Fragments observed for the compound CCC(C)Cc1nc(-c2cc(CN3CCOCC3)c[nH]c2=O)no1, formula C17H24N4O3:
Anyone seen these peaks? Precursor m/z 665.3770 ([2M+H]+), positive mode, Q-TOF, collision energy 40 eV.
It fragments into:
Product m/z	norm. int.	Ion
333.193	1.00	C17H25N4O3+
248.140	0.85	C13H18N3O2+
246.124	0.68	C13H16N3O2+
150.068	0.07	C7H8N3O+
88.077	0.06	C4H10NO+
